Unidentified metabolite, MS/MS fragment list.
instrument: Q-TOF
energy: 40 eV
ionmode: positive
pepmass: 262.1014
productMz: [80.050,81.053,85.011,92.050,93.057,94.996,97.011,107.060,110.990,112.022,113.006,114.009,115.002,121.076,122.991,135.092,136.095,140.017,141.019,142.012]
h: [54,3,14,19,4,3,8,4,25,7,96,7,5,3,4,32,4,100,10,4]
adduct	[M+H]+
formula	C13H15N3OS
name	5-({methyl[(pyridin-4-yl)methyl]amino}methyl)thiophene-3-carboxamide
smiles	CN(Cc1ccncc1)Cc1cc(C(N)=O)cs1
